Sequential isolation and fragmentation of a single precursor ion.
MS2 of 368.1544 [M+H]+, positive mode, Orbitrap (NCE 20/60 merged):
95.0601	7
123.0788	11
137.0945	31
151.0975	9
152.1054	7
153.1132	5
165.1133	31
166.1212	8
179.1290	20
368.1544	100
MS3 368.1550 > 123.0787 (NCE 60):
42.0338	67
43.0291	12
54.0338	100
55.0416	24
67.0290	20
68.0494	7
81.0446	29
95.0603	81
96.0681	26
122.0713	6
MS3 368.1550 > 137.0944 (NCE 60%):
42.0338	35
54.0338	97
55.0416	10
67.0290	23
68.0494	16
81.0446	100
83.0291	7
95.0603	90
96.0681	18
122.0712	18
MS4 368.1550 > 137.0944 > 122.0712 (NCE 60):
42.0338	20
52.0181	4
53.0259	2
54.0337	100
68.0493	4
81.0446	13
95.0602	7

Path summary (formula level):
C16H23FN5O2S+ -(C10H14FN2O2S)-> C6H9N3+
C16H23FN5O2S+ -(C9H12FN2O2S)-> C7H11N3+ -(CH3)-> C6H8N3+
Question: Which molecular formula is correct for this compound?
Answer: C16H22FN5O2S
Question: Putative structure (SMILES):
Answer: Cc1nc(NCCNS(=O)(=O)c2cc(F)ccc2C)cc(N(C)C)n1
